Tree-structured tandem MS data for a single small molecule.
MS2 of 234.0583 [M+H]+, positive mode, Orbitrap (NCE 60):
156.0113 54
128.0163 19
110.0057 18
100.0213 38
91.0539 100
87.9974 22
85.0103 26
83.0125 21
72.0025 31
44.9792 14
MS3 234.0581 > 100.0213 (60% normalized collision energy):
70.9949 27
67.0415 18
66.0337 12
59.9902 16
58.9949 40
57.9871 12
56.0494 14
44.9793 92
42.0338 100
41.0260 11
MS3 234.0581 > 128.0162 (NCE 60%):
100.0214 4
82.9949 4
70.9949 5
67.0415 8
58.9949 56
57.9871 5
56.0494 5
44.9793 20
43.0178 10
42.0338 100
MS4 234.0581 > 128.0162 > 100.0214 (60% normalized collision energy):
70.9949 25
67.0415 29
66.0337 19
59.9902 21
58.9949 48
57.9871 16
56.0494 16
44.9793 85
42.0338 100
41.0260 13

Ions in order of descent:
C12H12NO2S+ -(C8H6O2)-> C4H6NS+
C12H12NO2S+ -(C7H6O)-> C5H6NOS+ -(CO)-> C4H6NS+
formula: C12H11NO2S
smiles: Cc1nc(Cc2ccccc2)sc1C(=O)O
